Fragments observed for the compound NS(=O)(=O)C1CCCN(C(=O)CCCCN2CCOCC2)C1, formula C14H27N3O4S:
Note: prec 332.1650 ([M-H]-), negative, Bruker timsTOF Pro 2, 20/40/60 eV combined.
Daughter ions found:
61.971	49	NOS-
78.975	28	HNO2S-
79.982	415	H2NO2S-
163.056	822
332.166	999	C14H26N3O4S-
